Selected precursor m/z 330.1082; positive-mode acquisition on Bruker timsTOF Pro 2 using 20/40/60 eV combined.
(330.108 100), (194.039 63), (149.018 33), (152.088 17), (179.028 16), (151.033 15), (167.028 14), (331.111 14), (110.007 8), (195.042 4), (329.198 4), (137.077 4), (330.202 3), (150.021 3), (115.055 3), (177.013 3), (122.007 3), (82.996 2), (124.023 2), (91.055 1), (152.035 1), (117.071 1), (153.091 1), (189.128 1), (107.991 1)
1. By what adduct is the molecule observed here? [M+H]+
2. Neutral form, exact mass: 329.0998
3. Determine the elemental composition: C17H16FN3OS
4. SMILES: Cc1ccc(C(C)NC(=O)c2cnc3snc(C)c3c2)cc1F
